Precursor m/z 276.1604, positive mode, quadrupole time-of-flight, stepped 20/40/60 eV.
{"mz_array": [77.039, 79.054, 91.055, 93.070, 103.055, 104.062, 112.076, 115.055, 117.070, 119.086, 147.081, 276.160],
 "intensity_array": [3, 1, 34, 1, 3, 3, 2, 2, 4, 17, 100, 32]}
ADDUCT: [M+H]+
FORMULA: C16H21NO3
FRAGMENTS: 147.081 C10H11O+, 119.086 C9H11+, 117.070 C9H9+, 104.062 C8H8+, 91.055 C7H7+, 77.039 C6H5+
SMILES: CC(C)c1cccc(C(=O)N2CCC(C(=O)O)CC2)c1
NAME: 1-[3-(propan-2-yl)benzoyl]piperidine-4-carboxylic acid
